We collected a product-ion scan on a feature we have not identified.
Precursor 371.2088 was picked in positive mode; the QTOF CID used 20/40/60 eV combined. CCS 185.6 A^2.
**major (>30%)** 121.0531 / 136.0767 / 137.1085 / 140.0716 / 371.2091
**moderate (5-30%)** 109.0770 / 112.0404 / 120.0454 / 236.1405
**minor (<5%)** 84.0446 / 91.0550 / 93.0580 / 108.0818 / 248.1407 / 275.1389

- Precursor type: [M+H]+
- Monoisotopic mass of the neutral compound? 370.2005
- Which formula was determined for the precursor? C20H27N4O3+
- Give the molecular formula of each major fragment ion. 236.1405 C12H18N3O2+, 140.0716 C7H10NO2+, 137.1085 C8H13N2+, 136.0767 C8H10NO+, 120.0454 C7H6NO+, 112.0404 C5H6NO2+, 109.0770 C6H9N2+, 93.0580 C6H7N+
- Calculated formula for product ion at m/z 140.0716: C7H10NO2+
- How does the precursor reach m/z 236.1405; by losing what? C8H9NO
- Top-ranked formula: C20H26N4O3
- Equivalents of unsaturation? 10
- Substructures: amide; lactam; methoxy; benzene ring; pyrazole
- Translate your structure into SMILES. C1(C(=O)NCCCn2nc(C)cc2C)CC(=O)N(c2ccccc2OC)C1
